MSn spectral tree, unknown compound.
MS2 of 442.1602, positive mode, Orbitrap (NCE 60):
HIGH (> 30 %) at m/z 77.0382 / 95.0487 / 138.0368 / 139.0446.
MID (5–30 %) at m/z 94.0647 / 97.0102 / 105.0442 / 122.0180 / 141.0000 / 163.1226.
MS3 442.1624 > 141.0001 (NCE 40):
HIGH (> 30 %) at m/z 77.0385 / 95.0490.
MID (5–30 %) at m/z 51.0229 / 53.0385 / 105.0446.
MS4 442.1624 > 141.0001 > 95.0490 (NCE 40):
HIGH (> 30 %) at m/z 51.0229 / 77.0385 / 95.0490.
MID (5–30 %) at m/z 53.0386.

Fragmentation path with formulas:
C23H28N3O2S2+ -(C17H23N3S)-> C6H5O2S+
{"adduct": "[M+H]+", "formula": "C23H27N3O2S2", "smiles": "CC(NS(=O)(=O)c1ccccc1)C(c1cccs1)N1CCN(c2ccccc2)CC1"}
